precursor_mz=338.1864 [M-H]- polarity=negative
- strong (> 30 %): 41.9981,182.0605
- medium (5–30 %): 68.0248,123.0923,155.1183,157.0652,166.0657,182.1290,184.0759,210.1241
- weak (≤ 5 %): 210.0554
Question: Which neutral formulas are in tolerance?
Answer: C20H25N3O2 (-2.9 ppm), C12H27ClFN7O (-3.8 ppm), C18H24F3N3 (+4.3 ppm); 15 CHNOPSFCl formulas within 5 ppm
Question: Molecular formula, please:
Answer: C20H25N3O2
Question: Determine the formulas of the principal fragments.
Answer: 184.0759 C12H10NO-; 182.0605 C12H8NO-; 166.0657 C12H8N-; 157.0652 C11H9O-; 41.9981 CNO-
Question: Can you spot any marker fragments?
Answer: 41.9981 = cyanate
Question: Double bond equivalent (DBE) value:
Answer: 10
Question: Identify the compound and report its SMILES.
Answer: CN1CCC(CNC(=O)CNC(=O)c2ccc3ccccc3c2)CC1
Question: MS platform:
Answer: Orbitrap ID-X
Question: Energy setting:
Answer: NCE 60
